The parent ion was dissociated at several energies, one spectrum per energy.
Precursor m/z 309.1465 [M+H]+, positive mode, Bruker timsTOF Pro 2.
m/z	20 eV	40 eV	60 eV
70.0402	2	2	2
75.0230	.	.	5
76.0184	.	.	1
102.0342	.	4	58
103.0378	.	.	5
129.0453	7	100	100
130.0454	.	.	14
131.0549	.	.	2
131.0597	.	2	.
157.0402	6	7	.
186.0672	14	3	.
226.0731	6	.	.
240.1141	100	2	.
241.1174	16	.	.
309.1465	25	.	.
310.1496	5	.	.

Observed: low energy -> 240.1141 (C14H14N3O+) base peak; high energy -> 129.0453 (C8H5N2+) base peak.
{"fragments": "240.1141 C14H14N3O+, 186.0672 C10H8N3O+, 129.0453 C8H5N2+", "formula": "C16H16N6O", "smiles": "O=C(c1cnc2ccccc2n1)N1CCC(n2cncn2)CC1"}
